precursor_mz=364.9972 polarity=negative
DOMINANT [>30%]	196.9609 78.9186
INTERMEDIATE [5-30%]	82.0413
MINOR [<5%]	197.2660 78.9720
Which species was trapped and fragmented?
[M-H]-
Molecular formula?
C15H15BrN2O2S
Write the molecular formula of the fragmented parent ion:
C15H14BrN2O2S-
Fragment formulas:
196.9609 C8H6BrO-; 78.9186 Br-
List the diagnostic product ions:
78.9186 = bromide
Output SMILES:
Cc1nc(CNC(=O)C2COc3ccc(Br)cc32)sc1C
Which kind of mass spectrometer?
Bruker timsTOF Pro 2
Energy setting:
40 eV
Collision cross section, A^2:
191.1
